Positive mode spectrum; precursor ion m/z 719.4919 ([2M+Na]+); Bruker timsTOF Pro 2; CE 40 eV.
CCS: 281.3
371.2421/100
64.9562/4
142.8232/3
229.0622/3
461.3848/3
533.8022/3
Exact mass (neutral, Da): 348.2525. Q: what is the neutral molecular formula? C19H32N4O2. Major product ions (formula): 371.2421 C19H32N4NaO2+. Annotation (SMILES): COC(C(=O)NCC1CCCN1CC1CCCCC1)c1cnn(C)c1. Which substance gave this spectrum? N-{[1-(cyclohexylmethyl)pyrrolidin-2-yl]methyl}-2-methoxy-2-(1-methyl-1H-pyrazol-4-yl)acetamide.
